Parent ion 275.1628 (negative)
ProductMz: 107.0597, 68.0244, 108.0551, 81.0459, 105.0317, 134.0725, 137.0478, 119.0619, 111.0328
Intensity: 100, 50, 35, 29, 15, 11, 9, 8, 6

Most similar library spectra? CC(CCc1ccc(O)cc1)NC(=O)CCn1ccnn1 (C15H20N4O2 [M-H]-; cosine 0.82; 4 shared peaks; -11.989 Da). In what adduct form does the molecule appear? [M-H]-. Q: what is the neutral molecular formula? C13H20N6O. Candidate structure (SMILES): c1(C(=O)NC(C)c2cn(C(C)(C)C)nc2C)c[nH]nn1. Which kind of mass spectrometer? Bruker timsTOF Pro 2. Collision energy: 60 eV. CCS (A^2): 176.7.
